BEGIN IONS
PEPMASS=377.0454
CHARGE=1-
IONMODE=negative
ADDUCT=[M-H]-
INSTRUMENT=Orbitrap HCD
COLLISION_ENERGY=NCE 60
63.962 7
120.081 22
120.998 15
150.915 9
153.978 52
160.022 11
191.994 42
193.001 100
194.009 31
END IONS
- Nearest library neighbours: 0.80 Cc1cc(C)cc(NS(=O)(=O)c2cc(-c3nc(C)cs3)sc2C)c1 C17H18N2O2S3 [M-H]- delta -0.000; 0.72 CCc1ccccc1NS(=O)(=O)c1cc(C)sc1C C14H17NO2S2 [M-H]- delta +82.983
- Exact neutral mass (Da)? 378.0530
- Which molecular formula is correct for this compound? C17H18N2O2S3
- Proposed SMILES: S(=O)(=O)(Nc1ccccc1CC)c1cc(-c2nc(C)cs2)sc1C
- Putative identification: N-(2-ethylphenyl)-2-methyl-5-(4-methyl-1,3-thiazol-2-yl)thiophene-3-sulfonamide
